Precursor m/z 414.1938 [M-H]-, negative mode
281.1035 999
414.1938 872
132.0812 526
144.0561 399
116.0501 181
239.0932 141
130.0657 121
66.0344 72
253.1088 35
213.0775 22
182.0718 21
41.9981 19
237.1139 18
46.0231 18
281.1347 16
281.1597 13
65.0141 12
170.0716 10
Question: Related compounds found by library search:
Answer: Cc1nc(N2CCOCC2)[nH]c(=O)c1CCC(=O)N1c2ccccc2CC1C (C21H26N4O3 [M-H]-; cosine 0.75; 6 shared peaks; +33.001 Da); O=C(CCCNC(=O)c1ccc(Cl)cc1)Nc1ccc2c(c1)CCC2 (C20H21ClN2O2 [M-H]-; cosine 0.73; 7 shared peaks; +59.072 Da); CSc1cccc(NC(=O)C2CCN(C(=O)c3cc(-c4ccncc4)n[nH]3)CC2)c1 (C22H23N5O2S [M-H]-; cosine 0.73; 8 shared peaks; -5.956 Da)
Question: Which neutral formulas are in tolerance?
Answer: C24H25N5O2 (+0.6 ppm), C14H34N5O5PS (-1.8 ppm), C20H34Cl2F3N (-2.3 ppm), C11H27ClF5N9 (+3.0 ppm), C12H29N7O9 (-3.9 ppm); 46 CHNOPSFCl formulas within 5 ppm
Question: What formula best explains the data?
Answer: C24H25N5O2
Question: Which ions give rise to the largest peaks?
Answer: 281.1035 C15H13N4O2-; 239.0932 C13H11N4O-; 144.0561 C8H6N3-; 132.0812 C9H10N-; 116.0501 C8H6N-
Question: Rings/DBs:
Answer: 15
Question: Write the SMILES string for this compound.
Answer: CC1Cc2ccccc2N1C(=O)C1CCN(C(=O)c2cc(-c3ccncc3)n[nH]2)CC1
Question: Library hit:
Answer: 2-METHYL-1-{1-[5-(PYRIDIN-4-YL)-1H-PYRAZOLE-3-CARBONYL]PIPERIDINE-4-CARBONYL}-2,3-DIHYDRO-1H-INDOLE
Question: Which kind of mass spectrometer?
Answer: Orbitrap ID-X
Question: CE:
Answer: merged NCE 20/45/60
